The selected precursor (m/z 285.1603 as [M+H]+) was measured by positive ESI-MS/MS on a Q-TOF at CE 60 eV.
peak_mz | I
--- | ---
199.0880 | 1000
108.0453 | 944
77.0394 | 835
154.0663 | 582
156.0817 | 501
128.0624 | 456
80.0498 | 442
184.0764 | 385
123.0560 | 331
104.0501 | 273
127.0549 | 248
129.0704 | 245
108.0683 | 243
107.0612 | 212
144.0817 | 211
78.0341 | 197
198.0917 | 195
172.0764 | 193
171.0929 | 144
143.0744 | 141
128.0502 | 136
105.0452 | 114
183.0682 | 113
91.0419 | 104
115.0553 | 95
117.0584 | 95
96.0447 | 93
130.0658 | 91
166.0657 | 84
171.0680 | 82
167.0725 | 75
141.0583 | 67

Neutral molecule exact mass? 284.1525. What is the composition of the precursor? C17H21N2O2+. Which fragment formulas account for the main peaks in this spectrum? 199.0880 C12H11N2O+, 184.0764 C12H10NO+, 156.0817 C11H10N+, 154.0663 C11H8N+, 123.0560 C6H7N2O+, 108.0453 C6H6NO+, 80.0498 C5H6N+, 77.0394 C6H5+. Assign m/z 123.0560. C6H7N2O+. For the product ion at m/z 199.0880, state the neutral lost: C5H10O. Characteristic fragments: 77.0394 = phenyl. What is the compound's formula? C17H20N2O2. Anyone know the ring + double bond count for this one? 9. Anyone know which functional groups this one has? amide; benzene ring; pyridine. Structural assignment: CCC(C)C(=O)NCc1ccc(Oc2ccccc2)nc1.
